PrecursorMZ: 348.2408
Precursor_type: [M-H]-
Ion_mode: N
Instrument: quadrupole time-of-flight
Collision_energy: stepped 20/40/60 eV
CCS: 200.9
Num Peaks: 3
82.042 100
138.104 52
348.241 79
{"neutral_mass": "349.2478", "formula": "C18H31N5O2", "fragments": "138.104 C7H12N3-, 82.042 C3H4N3-", "smiles": "CC(C)(C)n1nccc1NC(=O)NC1CCN(CC2CCOC2)CC1", "name": "3-(1-tert-butyl-1H-pyrazol-5-yl)-1-{1-[(oxolan-3-yl)methyl]piperidin-4-yl}urea"}
